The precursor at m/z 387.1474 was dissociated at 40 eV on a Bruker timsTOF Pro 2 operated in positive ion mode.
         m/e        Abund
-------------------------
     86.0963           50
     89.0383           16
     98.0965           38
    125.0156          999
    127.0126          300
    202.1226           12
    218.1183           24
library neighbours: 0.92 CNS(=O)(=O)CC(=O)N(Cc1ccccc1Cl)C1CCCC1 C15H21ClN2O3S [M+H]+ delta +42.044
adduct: [M+H]+
candidate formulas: C14H23ClN8OS (-0.7 ppm), C21H23ClN2O3 (+1.0 ppm), C17H27N2O4PS (-7.2 ppm); 124 CHNOPSFCl formulas within 10 ppm
formula: C21H23ClN2O3
fragments: 125.0156 C7H6Cl+; 86.0963 C5H12N+
groups: amide; benzene ring; piperidine; aryl chloride
smiles: O=C(COc1ccccc1C(=O)N1CCCCC1)NCc1cccc(Cl)c1
